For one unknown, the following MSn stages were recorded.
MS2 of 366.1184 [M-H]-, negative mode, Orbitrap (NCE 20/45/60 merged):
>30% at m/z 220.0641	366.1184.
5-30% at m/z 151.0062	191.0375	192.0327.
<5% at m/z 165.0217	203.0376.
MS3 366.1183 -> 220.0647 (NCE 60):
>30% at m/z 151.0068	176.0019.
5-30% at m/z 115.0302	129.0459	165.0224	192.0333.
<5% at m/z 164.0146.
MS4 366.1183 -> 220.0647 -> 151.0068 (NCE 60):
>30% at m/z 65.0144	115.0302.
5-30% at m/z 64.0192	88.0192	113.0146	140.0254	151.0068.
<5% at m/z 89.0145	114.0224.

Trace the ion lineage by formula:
C18H19ClF2N3O- -(C7H8F2O)-> C11H11ClN3- -(C4H7N)-> C7H4ClN2-
Based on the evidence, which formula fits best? C18H20ClF2N3O
Annotated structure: O=C(C1CCC(F)(F)CC1)N1CCCC1c1nc2ccc(Cl)cc2[nH]1
